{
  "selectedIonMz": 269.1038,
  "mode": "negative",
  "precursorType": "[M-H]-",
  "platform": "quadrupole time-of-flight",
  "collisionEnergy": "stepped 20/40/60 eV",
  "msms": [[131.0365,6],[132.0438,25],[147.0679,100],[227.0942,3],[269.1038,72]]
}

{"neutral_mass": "270.1117", "candidate_formulas": "C14H14N4O2 (-2.2 ppm), C11H20F2O3S (+3.5 ppm), C8H20Cl2N6 (-5.8 ppm); 22 CHNOPSFCl formulas within 10 ppm", "formula": "C14H14N4O2", "fragments": "147.0679 C7H7N4-; 131.0365 C6H3N4-", "rdbe": "10", "smiles": "Cc1cc(C(=O)N=c2ccnc3n(C)[nH]cc2-3)c(C)o1"}
